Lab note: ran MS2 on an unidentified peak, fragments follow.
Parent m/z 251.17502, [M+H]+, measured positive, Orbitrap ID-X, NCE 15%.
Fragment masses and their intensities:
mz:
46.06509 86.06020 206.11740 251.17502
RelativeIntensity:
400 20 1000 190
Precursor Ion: C14H23N2O2+
Neutral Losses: C2H7N (dimethylamine or ethylamine) to 206.11740
Formula: C14H22N2O2
Rdbe: 5
Class: Phenoxy compounds
Name: rivastigmine
Smiles: CCN(C)C(=O)Oc1cccc(C(C)N(C)C)c1
